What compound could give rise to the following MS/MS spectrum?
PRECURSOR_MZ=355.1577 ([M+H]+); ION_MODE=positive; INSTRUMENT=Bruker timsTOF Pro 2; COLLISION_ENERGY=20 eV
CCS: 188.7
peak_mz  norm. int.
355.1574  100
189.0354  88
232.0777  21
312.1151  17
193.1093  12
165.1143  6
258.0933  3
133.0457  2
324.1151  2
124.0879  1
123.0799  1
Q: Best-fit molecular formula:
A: C19H19FN4O2
Q: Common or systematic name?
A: 1-[5-(2-fluorophenyl)furan-2-carbonyl]-4-(1-methyl-1H-pyrazol-4-yl)piperazine
Q: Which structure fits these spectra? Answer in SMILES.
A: C1CN(C(=O)c2ccc(-c3ccccc3F)o2)CCN1c1cnn(C)c1
